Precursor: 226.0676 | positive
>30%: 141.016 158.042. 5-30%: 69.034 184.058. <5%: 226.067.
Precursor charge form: [M+H-CH3OH]+
Formula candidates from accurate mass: C12H13F2NO3 (+0.7 ppm), C8H12FN7S (+2.5 ppm), C10H10F3N5 (-8.9 ppm); 19 CHNOPSFCl formulas within 10 ppm
Formula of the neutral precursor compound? C12H13F2NO3
Which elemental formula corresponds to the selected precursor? C11H10F2NO2+
Annotation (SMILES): COC(=O)CC(C)NC(=O)c1c(F)cccc1F
Which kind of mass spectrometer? Bruker timsTOF Pro 2
CE: 20 eV
CCS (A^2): 150.4
